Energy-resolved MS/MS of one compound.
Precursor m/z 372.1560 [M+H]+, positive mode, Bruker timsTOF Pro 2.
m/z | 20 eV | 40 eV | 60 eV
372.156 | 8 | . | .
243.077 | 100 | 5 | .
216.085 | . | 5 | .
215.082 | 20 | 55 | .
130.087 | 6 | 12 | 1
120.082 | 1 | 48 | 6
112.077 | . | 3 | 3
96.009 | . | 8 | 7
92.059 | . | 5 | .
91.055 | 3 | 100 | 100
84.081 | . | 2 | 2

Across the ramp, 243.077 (C13H11N2O3+) is the base peak at the low end and 91.055 (C7H7+) at the high end.
FORMULA	C19H21N3O5
SMILES	O=C(O)C1CCCN(C(=O)Cn2c(=O)ccn(Cc3ccccc3)c2=O)C1
